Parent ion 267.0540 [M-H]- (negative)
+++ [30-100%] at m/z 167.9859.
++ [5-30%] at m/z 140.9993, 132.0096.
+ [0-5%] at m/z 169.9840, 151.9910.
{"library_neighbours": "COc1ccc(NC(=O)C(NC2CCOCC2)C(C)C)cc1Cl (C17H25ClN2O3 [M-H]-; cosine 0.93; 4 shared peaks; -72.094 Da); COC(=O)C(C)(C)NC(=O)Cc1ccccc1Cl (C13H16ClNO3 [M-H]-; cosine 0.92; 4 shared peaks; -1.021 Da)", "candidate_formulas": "C12H13ClN2O3 (-0.7 ppm), C7H13ClF4N2O2 (+4.1 ppm), C13H8N4O3 (+6.1 ppm); 33 CHNOPSFCl formulas within 10 ppm", "formula": "C12H13ClN2O3", "precursor_ion": "C12H12ClN2O3-", "fragments": "167.9859 C7H3ClNO2-; 132.0096 C7H2NO2-", "groups": "amide; lactam; methoxy; benzene ring; aryl chloride", "smiles": "COc1ccc(Cl)cc1NC(=O)C1CCC(=O)N1", "name": "N-(5-chloro-2-methoxyphenyl)-5-oxopyrrolidine-2-carboxamide", "instrument": "Bruker timsTOF Pro 2", "collision_energy": "40 eV", "ccs": "159.1"}
